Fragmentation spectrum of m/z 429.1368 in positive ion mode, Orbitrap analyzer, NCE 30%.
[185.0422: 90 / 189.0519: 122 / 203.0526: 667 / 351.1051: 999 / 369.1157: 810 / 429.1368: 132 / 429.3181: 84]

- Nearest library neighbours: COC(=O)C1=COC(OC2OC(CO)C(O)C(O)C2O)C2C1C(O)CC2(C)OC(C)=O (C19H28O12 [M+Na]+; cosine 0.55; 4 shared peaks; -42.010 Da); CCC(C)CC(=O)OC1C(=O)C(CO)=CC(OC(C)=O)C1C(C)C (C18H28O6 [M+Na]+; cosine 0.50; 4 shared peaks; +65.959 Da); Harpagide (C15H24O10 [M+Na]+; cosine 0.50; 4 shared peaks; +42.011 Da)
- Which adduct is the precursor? [M+Na]+
- Exact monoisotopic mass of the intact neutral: 406.1475
- Neutral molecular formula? C17H26O11
- Fragment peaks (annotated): 369.1157 C15H22NaO9+, 351.1051 C15H20NaO8+, 203.0526 C6H12NaO6+, 189.0519 C9H10NaO3+, 185.0422 C6H10NaO5+
- What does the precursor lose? C2H4O2 (acetic acid) to 369.1157
- What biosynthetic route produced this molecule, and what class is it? Terpenoids; Monoterpenoids; Iridoids monoterpenoids
- Enter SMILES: CC(=O)OC1(C)CC(O)C2(O)C=COC(OC3OC(CO)C(O)C(O)C3O)C12
- Name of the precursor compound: 8-O-Acetylharpagide
